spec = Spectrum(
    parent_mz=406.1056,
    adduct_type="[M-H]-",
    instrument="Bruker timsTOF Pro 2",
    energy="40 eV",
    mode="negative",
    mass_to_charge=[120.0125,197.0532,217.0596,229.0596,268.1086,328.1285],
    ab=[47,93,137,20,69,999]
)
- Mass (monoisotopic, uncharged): 407.1127
- What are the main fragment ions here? 328.1285 C15H17F3N3O2-; 217.0596 C9H8F3N2O-; 197.0532 C9H7F2N2O-
- Neutral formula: C16H20F3N3O4S
- Note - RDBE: 7
- 2D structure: CC(=O)Nc1ccc(NC(=O)C2CCCN(S(C)(=O)=O)C2)c(C(F)(F)F)c1
